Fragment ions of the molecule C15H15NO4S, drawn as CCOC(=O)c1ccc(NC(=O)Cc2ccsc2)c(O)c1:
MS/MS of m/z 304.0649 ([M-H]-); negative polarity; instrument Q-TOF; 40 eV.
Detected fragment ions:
above 30% of base peak: m/z 107.0379	180.0668
5-30%: m/z 108.0454	151.0271	152.0355
CCS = 176.4
